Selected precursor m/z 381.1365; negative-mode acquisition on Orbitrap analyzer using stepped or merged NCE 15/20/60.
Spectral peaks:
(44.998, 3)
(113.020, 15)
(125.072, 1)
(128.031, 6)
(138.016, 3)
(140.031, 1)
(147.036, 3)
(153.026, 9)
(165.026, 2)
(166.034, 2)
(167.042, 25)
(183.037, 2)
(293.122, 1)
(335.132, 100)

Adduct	[M+HCOO]-
Precursor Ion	C17H19F2N4O4-
Formula	C16H18F2N4O2
Rdbe	9
Smiles	C1CC(NC(=O)Cn2cnc3cc(F)c(F)cc32)CCN1C(C)=O
